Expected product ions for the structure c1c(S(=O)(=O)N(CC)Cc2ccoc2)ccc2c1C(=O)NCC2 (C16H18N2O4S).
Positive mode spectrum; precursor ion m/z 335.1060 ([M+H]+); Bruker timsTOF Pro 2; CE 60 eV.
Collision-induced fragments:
77.0395 Th, 3 = C6H5+
81.0349 Th, 12 = C5H5O+
89.0390 Th, 2 = C7H5+
90.0471 Th, 3 = C7H6+
91.0552 Th, 57 = C7H7+
103.0556 Th, 2 = C8H7+
117.0583 Th, 24 = C8H7N+
118.0660 Th, 100 = C8H8N+
119.0496 Th, 8 = C8H7O+
146.0613 Th, 43 = C9H8NO+
